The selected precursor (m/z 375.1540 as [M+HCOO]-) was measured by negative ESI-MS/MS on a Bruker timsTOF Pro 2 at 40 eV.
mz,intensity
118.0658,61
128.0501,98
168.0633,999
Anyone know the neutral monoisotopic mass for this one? 330.1555
Formula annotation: C16H21F3N2O2
Can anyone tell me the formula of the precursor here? C17H22F3N2O4-
Give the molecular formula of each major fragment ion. 168.0633 C9H8F2N-; 128.0501 C9H6N-; 118.0658 C8H8N-
Structure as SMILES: CC1(C)C(O)CC1NC(=O)NC(Cc1ccccc1)C(F)(F)F
